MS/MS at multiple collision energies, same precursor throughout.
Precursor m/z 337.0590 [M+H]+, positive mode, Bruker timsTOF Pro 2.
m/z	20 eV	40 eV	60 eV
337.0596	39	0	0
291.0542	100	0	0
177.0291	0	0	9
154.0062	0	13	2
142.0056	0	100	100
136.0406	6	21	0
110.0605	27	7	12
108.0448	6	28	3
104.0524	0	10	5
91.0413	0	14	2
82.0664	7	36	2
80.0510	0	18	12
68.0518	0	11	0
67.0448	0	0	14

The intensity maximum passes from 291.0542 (C14H12ClN2O3+) at low energy to 142.0056 (C6H5ClNO+) at high energy.
1. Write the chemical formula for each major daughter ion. 291.0542 C14H12ClN2O3+; 154.0062 C7H5ClNO+; 142.0056 C6H5ClNO+; 136.0406 C7H6NO2+; 110.0605 C6H8NO+; 108.0448 C6H6NO+; 91.0413 C6H5N+; 82.0664 C5H8N+
2. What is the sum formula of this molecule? C15H13ClN2O5
3. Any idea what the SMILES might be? O=C(O)COc1ccc(NC(=O)c2cc(C3CC3)no2)cc1Cl
4. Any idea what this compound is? 2-[2-chloro-4-(3-cyclopropyl-1,2-oxazole-5-amido)phenoxy]acetic acid
